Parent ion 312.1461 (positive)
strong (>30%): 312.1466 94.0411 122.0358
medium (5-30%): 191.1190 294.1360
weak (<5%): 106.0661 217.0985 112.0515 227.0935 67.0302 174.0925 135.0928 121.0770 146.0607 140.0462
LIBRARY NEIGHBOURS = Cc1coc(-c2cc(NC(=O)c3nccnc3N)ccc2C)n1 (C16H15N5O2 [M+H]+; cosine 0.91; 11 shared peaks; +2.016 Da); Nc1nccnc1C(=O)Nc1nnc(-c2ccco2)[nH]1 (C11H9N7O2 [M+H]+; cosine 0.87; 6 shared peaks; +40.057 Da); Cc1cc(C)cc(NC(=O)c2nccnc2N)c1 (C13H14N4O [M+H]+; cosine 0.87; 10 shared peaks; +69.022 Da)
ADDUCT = [M+H]+
FORMULA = C16H17N5O2
FRAGMENTS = 294.1360 C16H16N5O+, 191.1190 C11H15N2O+, 122.0358 C5H4N3O+, 106.0661 C7H8N+, 94.0411 C4H4N3+
SMILES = n1ccnc(C(=O)Nc2ccc(N3CCCC3=O)c(C)c2)c1N
INSTRUMENT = Bruker timsTOF Pro 2
COLLISION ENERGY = 20/40/60 eV combined
CCS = 179.0
